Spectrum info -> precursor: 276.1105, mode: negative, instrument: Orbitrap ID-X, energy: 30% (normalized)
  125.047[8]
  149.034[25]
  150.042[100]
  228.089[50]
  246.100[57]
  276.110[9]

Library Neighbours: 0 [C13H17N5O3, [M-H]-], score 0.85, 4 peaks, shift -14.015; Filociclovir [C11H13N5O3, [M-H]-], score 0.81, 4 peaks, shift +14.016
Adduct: [M-H]-
Candidate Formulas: C12H15N5O3 (+1.0 ppm), C10H17F2N5S (+1.8 ppm), C7H18F3N5OS (-2.3 ppm), C8H19F3N3O2P (+3.9 ppm), C7H16ClN9O (+4.1 ppm); 9 CHNOPSFCl formulas within 5 ppm
Formula: C12H15N5O3
Class: Nucleosides, nucleotides, and analogues / Nucleoside and nucleotide analogues
Name: Entecavir
Smiles: Nc1nc(=O)c2ncn(C3CC(O)C(CO)C3=C)c2[nH]1
